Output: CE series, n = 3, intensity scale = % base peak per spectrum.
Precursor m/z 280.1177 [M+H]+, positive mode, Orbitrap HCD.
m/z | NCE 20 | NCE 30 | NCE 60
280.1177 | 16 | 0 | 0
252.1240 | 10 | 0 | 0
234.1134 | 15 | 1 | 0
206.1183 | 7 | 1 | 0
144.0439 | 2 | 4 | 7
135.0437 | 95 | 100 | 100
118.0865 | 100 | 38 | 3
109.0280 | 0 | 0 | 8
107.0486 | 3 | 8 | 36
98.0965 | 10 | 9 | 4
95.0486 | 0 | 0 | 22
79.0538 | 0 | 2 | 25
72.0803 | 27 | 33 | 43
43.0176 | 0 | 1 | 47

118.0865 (C5H12NO2+) dominates at low energy and 135.0437 (C8H7O2+) at high energy.
FRAGMENTS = 252.1240 C13H18NO4+, 234.1134 C13H16NO3+, 135.0437 C8H7O2+, 118.0865 C5H12NO2+, 107.0486 C7H7O+, 98.0965 C6H12N+, 95.0486 C6H7O+, 79.0538 C6H7+
FORMULA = C14H17NO5
SMILES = CCCN(CC(=O)O)C(=O)C1COc2ccccc2O1
